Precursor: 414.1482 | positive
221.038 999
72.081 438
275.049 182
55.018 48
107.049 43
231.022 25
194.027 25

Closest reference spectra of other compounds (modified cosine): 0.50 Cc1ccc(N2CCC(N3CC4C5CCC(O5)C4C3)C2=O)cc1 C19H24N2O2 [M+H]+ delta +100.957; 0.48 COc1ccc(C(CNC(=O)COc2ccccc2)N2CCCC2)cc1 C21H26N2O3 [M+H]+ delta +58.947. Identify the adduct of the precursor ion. [M+H]+. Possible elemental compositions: C21H23N3O4S (0.0 ppm), C13H23Cl2F2N9 (-3.0 ppm), C24H22F3NS (-3.8 ppm); 83 CHNOPSFCl formulas within 5 ppm. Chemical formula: C21H23N3O4S. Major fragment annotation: 275.049 C13H11N2O3S+, 221.038 C10H9N2O2S+, 107.049 C7H7O+, 72.081 C4H10N+, 55.018 C3H3O+. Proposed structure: c1c2c(cc3sc(N(CCN(C)C)C(=O)CCOc4ccccc4)nc13)OCO2. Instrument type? Orbitrap ID-X. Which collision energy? NCE 60.
